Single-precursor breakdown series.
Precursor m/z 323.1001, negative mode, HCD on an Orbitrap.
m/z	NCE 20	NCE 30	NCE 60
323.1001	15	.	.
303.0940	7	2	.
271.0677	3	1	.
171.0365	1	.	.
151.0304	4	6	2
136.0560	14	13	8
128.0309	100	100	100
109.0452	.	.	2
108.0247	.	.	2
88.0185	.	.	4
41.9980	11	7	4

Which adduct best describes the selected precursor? [M-H]-. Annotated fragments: 136.0560 C8H7FN-, 128.0309 C6H4F2N-, 41.9980 CNO-. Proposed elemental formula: C16H15F3N2O2. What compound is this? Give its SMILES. O(C)C(CNC(=O)Nc1c(F)cccc1F)c1cccc(F)c1.
